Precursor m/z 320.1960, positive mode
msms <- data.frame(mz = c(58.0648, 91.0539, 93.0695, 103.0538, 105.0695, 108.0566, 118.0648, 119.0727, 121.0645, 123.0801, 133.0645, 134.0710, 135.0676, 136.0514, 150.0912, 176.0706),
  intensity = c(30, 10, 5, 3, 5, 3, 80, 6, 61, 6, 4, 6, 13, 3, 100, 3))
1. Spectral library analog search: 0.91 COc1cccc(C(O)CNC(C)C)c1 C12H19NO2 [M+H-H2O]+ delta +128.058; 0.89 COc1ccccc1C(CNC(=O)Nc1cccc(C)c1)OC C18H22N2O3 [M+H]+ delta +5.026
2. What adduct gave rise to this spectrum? [M+H]+
3. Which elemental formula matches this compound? C17H25N3O3
4. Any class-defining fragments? 91.0539 = benzyl/tropylium
5. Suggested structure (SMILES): COc1ccccc1C(CNC(=O)NC1CC1)N1CCOCC1
6. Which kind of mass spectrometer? Orbitrap ID-X
7. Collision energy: NCE 60
